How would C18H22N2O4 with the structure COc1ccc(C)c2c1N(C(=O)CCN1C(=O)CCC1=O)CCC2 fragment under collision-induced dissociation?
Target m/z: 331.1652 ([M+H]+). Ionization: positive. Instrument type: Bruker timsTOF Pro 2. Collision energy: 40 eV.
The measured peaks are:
LARGE:
126.0557; 150.0924; 154.0506; 178.1236
MEDIUM:
84.0451; 112.0401; 162.0920; 163.1005
SMALL:
177.1156
Collision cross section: 177.2
